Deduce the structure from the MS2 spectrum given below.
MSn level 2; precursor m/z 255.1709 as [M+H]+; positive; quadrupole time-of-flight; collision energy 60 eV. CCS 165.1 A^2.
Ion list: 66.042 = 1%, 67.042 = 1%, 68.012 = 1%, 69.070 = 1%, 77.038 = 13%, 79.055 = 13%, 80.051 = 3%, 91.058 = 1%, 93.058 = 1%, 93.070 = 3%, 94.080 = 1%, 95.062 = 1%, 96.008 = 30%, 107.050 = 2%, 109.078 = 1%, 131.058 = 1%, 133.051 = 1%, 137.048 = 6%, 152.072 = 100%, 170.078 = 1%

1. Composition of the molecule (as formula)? C13H22N2O3
2. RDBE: 4
3. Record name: 5-tert-butyl-N-(3-hydroxy-2,2-dimethylpropyl)-1,2-oxazole-3-carboxamide
4. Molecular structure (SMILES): CC(C)(CO)CNC(=O)c1cc(C(C)(C)C)on1
